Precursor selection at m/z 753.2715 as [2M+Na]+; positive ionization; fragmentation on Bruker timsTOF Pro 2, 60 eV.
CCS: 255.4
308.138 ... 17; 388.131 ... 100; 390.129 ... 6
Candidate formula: C17H23N3O4S. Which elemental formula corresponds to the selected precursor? C34H46N6NaO8S2+. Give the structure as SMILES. CCn1c(=O)n(CC(=O)N2CCCC(S(C)(=O)=O)C2)c2ccccc21.
